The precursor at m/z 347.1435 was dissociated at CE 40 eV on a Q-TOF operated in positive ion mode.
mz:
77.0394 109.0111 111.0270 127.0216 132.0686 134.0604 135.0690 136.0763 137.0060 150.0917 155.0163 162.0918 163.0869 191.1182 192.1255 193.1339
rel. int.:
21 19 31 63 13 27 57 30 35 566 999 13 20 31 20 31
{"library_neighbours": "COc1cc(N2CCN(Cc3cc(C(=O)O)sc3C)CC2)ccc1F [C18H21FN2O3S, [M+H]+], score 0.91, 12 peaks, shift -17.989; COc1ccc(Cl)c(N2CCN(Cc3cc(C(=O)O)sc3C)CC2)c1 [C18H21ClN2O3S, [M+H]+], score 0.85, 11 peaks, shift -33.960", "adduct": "[M+H]+", "neutral_mass": "346.1351", "formula": "C18H22N2O3S", "precursor_ion": "C18H23N2O3S+", "fragments": "193.1339 C11H17N2O+; 191.1182 C11H15N2O+; 155.0163 C7H7O2S+; 150.0917 C9H12NO+; 137.0060 C7H5OS+; 135.0690 C8H9NO+; 127.0216 C6H7OS+; 111.0270 C6H7S+", "smiles": "COc1ccccc1N1CCN(Cc2cc(C(=O)O)sc2C)CC1"}
